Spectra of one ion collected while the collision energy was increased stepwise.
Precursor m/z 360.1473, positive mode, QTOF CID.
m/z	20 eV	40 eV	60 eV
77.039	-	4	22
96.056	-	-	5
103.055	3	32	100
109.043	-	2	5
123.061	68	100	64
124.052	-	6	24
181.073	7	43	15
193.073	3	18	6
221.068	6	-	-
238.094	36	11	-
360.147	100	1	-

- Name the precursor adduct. [M+H]+
- Assign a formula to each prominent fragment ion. 238.094 C9H12N5O3+; 123.061 C8H8F+
- MolecularFormula: C17H18FN5O3
- Connectivity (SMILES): CC(NC(=O)Cn1cnc2c1c(=O)n(C)c(=O)n2C)c1ccc(F)cc1
